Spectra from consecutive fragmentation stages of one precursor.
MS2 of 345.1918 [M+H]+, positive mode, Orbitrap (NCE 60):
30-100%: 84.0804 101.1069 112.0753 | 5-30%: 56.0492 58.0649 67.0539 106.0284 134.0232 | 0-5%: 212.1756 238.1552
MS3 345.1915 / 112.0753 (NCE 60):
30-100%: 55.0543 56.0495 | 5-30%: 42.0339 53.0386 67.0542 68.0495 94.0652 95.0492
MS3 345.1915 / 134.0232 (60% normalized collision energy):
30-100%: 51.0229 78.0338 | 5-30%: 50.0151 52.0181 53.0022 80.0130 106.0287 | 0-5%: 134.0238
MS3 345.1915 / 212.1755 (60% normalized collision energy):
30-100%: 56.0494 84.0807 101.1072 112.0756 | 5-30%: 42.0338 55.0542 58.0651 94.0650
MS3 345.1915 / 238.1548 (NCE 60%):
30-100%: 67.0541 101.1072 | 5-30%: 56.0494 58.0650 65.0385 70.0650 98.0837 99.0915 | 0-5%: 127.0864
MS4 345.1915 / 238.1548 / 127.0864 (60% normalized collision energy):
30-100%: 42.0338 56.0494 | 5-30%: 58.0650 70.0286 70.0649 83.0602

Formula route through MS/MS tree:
C18H25N4O3+, minus C12H15N3O2 gives C6H10NO+
C18H25N4O3+, minus C11H21N3O gives C7H4NO2+
C18H25N4O3+, minus C7H3NO2 gives C11H22N3O+
C18H25N4O3+, minus C6H5NO gives C12H20N3O2+, minus C6H9NO gives C6H11N2O+
Formula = C18H24N4O3
Smiles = CN1CCN(C(=O)C2CCN(C(=O)c3cc4occc4[nH]3)CC2)CC1
